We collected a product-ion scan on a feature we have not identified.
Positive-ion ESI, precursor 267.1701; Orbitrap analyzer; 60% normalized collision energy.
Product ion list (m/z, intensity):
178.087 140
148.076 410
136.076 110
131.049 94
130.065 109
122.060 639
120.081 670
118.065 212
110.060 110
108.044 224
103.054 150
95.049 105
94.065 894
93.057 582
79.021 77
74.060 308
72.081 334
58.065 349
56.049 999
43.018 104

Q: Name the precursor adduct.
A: [M+H]+
Q: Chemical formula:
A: C14H22N2O3
Q: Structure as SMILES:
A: CC(=O)Nc1ccc(OCC(O)CNC(C)C)cc1
Q: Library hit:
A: practolol
